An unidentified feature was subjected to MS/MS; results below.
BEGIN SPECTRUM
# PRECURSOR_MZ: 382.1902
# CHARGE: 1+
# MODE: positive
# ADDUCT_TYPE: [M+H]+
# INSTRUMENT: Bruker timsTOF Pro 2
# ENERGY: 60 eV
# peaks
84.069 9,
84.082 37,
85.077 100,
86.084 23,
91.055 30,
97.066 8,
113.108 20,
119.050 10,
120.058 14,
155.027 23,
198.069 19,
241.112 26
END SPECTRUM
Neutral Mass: 381.1819
Precursor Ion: C19H29ClN3O3+
Fragments: 91.055 C7H7+; 85.077 C4H9N2+; 84.082 C5H10N+
Formula: C19H28ClN3O3
Rdbe: 7
Groups: tertiary amine, urea, benzene ring, piperazine, aryl chloride
Smiles: O=C(NCC1CCCOC1)N1CCN(CCOc2ccccc2Cl)CC1
Name: 4-[2-(2-chlorophenoxy)ethyl]-N-[(oxan-3-yl)methyl]piperazine-1-carboxamide
